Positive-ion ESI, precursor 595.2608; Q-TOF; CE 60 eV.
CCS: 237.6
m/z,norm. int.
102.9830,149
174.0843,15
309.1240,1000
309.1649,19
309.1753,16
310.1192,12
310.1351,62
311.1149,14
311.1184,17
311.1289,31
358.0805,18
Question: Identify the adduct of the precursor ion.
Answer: [2M+Na]+
Question: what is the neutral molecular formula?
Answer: C13H22N2O3S
Question: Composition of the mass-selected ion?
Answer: C26H44N4NaO6S2+
Question: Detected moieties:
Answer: sulfone
Question: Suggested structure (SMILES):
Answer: C1CCCC1(CC)c1nc(C(C)(C)S(C)(=O)=O)no1
